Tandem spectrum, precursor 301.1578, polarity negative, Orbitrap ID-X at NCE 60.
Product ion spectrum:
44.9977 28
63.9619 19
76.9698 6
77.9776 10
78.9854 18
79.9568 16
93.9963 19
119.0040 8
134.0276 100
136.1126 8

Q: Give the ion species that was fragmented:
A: [M-H]-
Q: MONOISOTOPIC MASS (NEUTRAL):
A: 302.1664
Q: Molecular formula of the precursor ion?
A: C14H25N2O3S-
Q: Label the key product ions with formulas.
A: 134.0276 C4H8NO2S-; 93.9963 CH4NO2S-; 63.9619 O2S-
Q: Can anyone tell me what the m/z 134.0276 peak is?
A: C4H8NO2S-
Q: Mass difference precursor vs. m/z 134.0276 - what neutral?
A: C10H17NO
Q: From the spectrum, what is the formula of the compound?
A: C14H26N2O3S
Q: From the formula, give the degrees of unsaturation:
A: 3
Q: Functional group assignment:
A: amide, sulfonamide, piperidine
Q: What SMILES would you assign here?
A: CC(C)(NS(C)(=O)=O)C(=O)N1CCC2(CCCC2)CC1
